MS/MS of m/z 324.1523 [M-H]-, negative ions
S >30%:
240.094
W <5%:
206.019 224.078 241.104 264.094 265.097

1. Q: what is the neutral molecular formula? C19H20FN3O
2. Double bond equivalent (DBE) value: 11
3. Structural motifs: amide, benzene ring, imidazole, aryl fluoride
4. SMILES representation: c1cc(C)c(NC(C)=O)c(-c2nc3ccc(F)cc3n2C(C)C)c1
5. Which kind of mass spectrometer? Bruker timsTOF Pro 2
6. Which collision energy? 40 eV
7. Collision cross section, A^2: 175.9
